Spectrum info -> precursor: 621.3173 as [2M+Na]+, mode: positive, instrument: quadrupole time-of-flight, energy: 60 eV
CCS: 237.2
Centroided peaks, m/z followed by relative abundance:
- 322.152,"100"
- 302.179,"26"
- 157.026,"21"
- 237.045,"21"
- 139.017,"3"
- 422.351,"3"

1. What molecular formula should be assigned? C17H21N3O2
2. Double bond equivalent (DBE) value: 9
3. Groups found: carboxylic acid; tertiary amine; benzene ring; piperidine; pyrazole
4. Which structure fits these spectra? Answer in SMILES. Cn1nccc1C1CCN(Cc2ccccc2C(=O)O)CC1
5. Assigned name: 2-{[4-(1-methyl-1H-pyrazol-5-yl)piperidin-1-yl]methyl}benzoic acid
